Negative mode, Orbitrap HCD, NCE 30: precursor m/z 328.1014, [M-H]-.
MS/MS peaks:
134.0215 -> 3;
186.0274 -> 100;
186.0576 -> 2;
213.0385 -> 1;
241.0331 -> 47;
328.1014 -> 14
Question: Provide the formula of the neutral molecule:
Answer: C13H14F3N5O2
Question: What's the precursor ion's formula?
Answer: C13H13F3N5O2-
Question: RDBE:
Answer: 8
Question: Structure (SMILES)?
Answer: O=C(NCc1nnc2cc(C(F)(F)F)ccn12)N1CCOCC1
